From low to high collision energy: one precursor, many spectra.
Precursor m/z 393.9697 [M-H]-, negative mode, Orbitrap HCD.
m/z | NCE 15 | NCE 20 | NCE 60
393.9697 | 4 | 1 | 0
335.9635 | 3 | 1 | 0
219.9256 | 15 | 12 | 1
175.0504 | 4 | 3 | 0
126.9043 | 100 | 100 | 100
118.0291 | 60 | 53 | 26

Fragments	219.9256 C5H3INO-, 126.9043 I-, 118.0291 C7H4NO-
Formula	C14H10IN3O3
Smiles	N#Cc1ccccc1OCC(=O)NN=Cc1ccc(I)o1
